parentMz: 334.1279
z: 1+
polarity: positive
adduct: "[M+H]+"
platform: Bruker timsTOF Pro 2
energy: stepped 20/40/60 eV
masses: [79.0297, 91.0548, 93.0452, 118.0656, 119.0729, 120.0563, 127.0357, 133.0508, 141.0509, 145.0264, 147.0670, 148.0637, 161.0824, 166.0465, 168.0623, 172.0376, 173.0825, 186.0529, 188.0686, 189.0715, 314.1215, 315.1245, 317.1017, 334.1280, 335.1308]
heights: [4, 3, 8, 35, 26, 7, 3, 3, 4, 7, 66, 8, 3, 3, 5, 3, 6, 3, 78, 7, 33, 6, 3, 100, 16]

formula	C16H14F3N5
groups	aniline nitrogen, nitrile, benzene ring, piperazine, trifluoromethyl
smiles	N#Cc1nccnc1N1CCN(c2ccc(C(F)(F)F)cc2)CC1
name	3-{4-[4-(trifluoromethyl)phenyl]piperazin-1-yl}pyrazine-2-carbonitrile
